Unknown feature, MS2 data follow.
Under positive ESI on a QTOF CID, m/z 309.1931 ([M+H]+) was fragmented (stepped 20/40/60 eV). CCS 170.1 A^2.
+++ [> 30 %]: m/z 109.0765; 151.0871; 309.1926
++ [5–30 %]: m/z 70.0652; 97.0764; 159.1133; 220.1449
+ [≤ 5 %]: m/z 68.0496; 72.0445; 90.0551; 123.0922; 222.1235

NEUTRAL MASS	308.1848
FORMULA	C15H24N4O3
RDBE	6
GROUPS	amide, carbamate, pyrrolidine, pyrazole
SMILES	Cc1c(CCC(=O)N2CCC(OC(=O)N(C)C)C2)cnn1C
